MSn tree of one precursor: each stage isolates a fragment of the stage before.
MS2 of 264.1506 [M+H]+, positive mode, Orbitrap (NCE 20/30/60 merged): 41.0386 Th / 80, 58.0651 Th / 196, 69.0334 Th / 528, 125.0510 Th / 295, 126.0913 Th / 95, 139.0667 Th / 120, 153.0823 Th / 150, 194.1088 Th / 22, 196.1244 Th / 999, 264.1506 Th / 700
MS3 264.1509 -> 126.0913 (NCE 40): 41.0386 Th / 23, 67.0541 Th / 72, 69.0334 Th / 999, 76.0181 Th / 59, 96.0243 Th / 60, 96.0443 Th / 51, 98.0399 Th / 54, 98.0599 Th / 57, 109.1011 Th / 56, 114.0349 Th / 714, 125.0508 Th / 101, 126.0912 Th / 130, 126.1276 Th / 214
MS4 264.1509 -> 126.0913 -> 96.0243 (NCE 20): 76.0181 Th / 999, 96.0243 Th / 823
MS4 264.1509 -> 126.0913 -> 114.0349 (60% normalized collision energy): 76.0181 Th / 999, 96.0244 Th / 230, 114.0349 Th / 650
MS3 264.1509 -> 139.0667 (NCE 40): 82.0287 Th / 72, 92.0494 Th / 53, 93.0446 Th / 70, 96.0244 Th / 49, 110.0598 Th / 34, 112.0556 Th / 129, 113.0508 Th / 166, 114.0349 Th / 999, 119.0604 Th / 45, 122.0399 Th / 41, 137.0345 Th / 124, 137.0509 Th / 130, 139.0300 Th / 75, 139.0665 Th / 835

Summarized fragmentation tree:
C14H19FN3O+ -(C7H7FN2)-> C7H12NO+
C14H19FN3O+ -(C7H11NO)-> C7H8FN2+
{"formula": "C14H18FN3O", "smiles": "O=C(C1CC1)N1CCCN(c2cccc(F)n2)CC1", "name": "1-cyclopropanecarbonyl-4-(6-fluoropyridin-2-yl)-1,4-diazepane"}
